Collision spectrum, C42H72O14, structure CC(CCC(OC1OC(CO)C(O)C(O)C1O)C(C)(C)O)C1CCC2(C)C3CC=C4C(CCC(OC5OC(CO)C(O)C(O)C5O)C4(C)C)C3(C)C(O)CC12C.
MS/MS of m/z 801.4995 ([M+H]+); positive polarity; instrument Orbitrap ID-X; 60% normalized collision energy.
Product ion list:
147.1169 57 C11H15+
135.1169 66 C10H15+
133.1012 61 C10H13+
121.1011 82 C9H13+
119.0855 92 C9H11+
109.1010 66 C8H13+
107.0854 77 C8H11+
105.0698 55 C8H9+
95.0853 100 C7H11+
93.0698 51 C7H9+
85.0282 54 C4H5O2+
81.0697 61 C6H9+
